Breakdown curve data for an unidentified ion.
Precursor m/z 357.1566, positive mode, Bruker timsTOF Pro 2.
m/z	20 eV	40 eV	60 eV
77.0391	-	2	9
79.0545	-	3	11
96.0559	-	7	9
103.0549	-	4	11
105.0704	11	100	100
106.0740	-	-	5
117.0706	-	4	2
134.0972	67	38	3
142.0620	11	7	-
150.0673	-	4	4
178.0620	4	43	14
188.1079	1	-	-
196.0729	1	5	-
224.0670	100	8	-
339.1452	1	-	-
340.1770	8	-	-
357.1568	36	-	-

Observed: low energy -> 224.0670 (C9H10N3O4+) base peak; high energy -> 105.0704 (C8H9+) base peak.
Q: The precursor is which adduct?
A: [M+H]+
Q: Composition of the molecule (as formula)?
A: C18H20N4O4
Q: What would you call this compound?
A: 2-{3-[5-oxo-1-(2-phenylethyl)pyrrolidine-3-amido]-1H-pyrazol-1-yl}acetic acid
Q: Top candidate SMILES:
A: O=C(O)Cn1ccc(NC(=O)C2CC(=O)N(CCc3ccccc3)C2)n1
